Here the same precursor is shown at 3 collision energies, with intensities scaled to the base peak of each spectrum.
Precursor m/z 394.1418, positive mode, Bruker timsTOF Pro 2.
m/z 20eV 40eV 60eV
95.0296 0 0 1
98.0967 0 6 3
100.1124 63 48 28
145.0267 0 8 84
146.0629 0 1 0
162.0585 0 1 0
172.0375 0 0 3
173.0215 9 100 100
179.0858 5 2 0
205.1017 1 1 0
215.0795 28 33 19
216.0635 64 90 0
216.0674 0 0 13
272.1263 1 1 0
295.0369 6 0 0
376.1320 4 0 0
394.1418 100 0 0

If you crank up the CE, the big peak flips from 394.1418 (C16H23F3N3O3S+) to 173.0215 (C8H4F3O+).
Which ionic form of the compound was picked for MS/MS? [M+H]+
Suggest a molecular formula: C16H22F3N3O3S
Which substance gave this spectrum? N-(2-{[(4-methylpiperidin-1-yl)sulfonyl]amino}ethyl)-4-(trifluoromethyl)benzamide
Structure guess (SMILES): CC1CCN(S(=O)(=O)NCCNC(=O)c2ccc(C(F)(F)F)cc2)CC1
